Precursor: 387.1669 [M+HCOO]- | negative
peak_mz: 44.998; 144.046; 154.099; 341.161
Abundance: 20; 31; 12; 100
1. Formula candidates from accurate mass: C15H26ClF3N2O (+0.4 ppm), C16H24F2N4S (-0.8 ppm), C14H27FO8 (-0.9 ppm), C18H22N4O3 (-1.4 ppm), C15H23FN4O4 (-4.8 ppm); 26 CHNOPSFCl formulas within 5 ppm
2. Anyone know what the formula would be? C18H22N4O3
3. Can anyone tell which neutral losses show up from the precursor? CH2O2 (formic acid from the adduct) to 341.161
4. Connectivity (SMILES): COc1ccc2[nH]cc(CC(=O)N3CCC4C(C3)NC(=O)N4C)c2c1
5. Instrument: Orbitrap ID-X
6. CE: stepped or merged NCE 15/20/60
